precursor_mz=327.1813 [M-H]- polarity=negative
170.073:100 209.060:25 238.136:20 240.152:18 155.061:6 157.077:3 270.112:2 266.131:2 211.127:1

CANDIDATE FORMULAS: C13H24F4N4O (-0.1 ppm), C16H23F3N4 (+3.3 ppm), C18H24N4O2 (-4.1 ppm), C15H27F3O4 (+7.4 ppm); 30 CHNOPSFCl formulas within 10 ppm
FORMULA: C18H24N4O2
SMILES: CC(C)CC(Nc1ccnc(-c2ccccc2)n1)C(=O)NCCO
INSTRUMENT: Bruker timsTOF Pro 2
COLLISION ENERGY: 40 eV
CCS: 185.2
